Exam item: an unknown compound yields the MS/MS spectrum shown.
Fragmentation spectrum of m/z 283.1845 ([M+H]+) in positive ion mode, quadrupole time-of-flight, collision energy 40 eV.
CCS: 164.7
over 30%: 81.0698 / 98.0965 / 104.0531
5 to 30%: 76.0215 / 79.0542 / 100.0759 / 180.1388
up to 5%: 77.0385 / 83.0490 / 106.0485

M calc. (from [M+H]+): 283.1845 - 1.0073 = 282.1772 Da
Filtering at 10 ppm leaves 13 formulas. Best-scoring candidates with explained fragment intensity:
C15H26N2OS +2.3 ppm, 99%
C10H21F3N6 -2.7 ppm, 72%
C8H23FN8S +7.7 ppm, 93%
Top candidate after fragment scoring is C15H26N2OS at +2.3 ppm with RDBE 4.
Assigned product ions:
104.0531 C4H10NS+, loss of C11H17NO
100.0759 C5H10NO+, loss of C10H17NS
98.0965 C6H12N+, loss of C9H15NOS
81.0698 C6H9+, loss of C9H18N2OS
79.0542 C6H7+, loss of C9H20N2OS
Conclusion: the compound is C=CCCC(=O)NCC1(N2CCSCC2)CCCC1, formula C15H26N2OS.
